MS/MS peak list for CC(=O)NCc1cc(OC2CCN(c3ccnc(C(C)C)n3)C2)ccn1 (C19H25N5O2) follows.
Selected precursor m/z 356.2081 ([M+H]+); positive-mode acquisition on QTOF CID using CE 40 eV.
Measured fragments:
strong (>30%): 190.1349 [C11H16N3+]
medium (5-30%): 108.0452 [C6H6NO+] 121.0769 [C7H9N2+] 125.0719 [C6H9N2O+] 149.0719 [C8H9N2O+] 150.1036 [C8H12N3+] 167.0825 [C8H11N2O2+]
weak (<5%): 162.1036 [C9H12N3+]
CCS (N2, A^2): 175.0
